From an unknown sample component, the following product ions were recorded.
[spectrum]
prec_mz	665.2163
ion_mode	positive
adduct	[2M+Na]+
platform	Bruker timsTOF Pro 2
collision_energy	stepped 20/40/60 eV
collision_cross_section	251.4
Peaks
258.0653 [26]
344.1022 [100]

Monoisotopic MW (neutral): 321.1125
What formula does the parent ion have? C30H32F2N6NaO8+
Determine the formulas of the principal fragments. 344.1022 C15H16FN3NaO4+, 258.0653 C11H10FN3NaO2+
Composition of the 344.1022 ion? C15H16FN3NaO4+
Q: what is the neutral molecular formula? C15H16FN3O4
IHD? 9
Detected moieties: carboxylic acid; amide; methoxy; benzene ring; pyrazole; aryl fluoride
Enter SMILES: COc1ccc(C(=O)Nc2cnn(C(C)(C)C(=O)O)c2)c(F)c1
